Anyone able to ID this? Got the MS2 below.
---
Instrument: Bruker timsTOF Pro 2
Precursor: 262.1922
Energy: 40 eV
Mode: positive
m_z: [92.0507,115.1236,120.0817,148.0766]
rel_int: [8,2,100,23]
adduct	[M+H]+
formula	C15H23N3O
smiles	CC1CN(C(=O)CCCc2ccccn2)CC(C)N1
